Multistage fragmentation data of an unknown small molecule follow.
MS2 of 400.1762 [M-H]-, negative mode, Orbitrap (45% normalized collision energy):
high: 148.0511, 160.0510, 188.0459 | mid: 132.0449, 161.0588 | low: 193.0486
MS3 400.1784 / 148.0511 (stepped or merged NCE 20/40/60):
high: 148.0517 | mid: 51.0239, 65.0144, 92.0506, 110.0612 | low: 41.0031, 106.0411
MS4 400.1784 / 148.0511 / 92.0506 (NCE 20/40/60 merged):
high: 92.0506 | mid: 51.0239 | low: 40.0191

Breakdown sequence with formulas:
C23H22N5O2-, minus C16H16N2O gives C7H6N3O-, minus CN2O gives C6H6N-
Formula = C23H23N5O2
Smiles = c1(CC(=O)N(Cc2ccccc2)C(C)c2ccccn2)c(C)nc2cc[nH]n2c1=O
